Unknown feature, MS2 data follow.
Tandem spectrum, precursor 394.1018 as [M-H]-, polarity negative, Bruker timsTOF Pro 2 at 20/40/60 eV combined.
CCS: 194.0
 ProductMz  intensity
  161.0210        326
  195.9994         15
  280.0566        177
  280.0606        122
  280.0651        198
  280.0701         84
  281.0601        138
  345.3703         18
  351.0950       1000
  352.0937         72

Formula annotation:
C18H16F3N3O4
Which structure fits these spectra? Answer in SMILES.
FC(F)(F)c1cccc(Oc2cccc(C(=O)NCCC(=O)NC(N)=O)c2)c1
Name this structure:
N-[3-(carbamoylamino)-3-oxopropyl]-3-[3-(trifluoromethyl)phenoxy]benzamide
